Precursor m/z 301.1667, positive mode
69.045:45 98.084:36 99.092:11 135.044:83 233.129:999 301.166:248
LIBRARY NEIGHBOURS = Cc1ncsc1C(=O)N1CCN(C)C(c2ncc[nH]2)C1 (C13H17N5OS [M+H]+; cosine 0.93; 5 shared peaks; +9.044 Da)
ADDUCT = [M+H]+
CANDIDATE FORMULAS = C16H20N4O2 (+2.7 ppm), C13H24ClF3N2 (+4.7 ppm), C11H21ClN8 (+5.5 ppm); 25 CHNOPSFCl formulas within 10 ppm
FORMULA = C16H20N4O2
DIAGNOSTIC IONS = 135.044 = methylenedioxybenzyl or methoxybenzoyl
SMILES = COc1cccc(C(=O)N2CCN(C)C(c3ncc[nH]3)C2)c1
INSTRUMENT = Bruker timsTOF Pro 2
COLLISION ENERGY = 20 eV
CCS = 170.4
